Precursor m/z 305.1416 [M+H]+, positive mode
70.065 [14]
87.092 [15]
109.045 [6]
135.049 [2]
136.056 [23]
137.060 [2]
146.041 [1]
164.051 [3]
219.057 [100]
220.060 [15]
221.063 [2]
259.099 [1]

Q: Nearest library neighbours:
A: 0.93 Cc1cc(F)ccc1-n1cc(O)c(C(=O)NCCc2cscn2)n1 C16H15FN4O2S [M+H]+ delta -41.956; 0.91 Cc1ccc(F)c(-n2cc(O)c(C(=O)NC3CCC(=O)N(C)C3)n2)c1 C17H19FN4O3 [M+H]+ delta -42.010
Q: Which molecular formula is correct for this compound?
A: C15H17FN4O2
Q: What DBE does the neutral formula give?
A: 9
Q: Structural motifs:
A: amide, primary amine, benzene ring, pyrrolidine, pyrazole, aryl fluoride
Q: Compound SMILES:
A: Cc1cc(F)ccc1-n1cc(O)c(C(=O)N2CCC(N)C2)n1
Q: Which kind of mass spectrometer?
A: Bruker timsTOF Pro 2
Q: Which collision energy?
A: 40 eV
Q: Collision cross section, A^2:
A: 172.1
